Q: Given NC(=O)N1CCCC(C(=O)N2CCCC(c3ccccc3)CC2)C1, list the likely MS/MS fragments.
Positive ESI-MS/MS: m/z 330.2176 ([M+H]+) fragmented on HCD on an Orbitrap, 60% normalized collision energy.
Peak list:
202.1226,254 188.1434,84 157.1011,131 146.0963,110 131.0855,227 129.0697,118 117.0698,405 105.0698,276 91.0541,1000 84.0807,155 81.0697,94 58.0651,115
